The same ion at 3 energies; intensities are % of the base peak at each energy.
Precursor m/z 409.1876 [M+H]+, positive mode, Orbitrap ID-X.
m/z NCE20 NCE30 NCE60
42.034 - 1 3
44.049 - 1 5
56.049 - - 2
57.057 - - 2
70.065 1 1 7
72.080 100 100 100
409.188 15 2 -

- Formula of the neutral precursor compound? C22H24N4O4
- 2D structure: CN(C)CCOc1cc(-c2cn[nH]c2)ccc1NC(=O)C1COc2ccccc2O1
